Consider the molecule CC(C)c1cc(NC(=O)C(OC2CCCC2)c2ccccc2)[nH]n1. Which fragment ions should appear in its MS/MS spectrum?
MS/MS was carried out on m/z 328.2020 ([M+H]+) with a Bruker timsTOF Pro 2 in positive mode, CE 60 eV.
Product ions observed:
77.039(12)[C6H5+]  79.055(11)[C6H7+]  94.040(100)[C4H4N3+]  104.050(8)[C7H6N+]  120.056(9)[C6H6N3+]  128.050(11)[C9H6N+]  136.087(47)[C7H10N3+]  145.076(13)  170.072(9)[C10H8N3+]  172.087(68)[C10H10N3+]  198.103(80)[C12H12N3+]  214.134(23)[C13H16N3+]
Collision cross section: 190.8
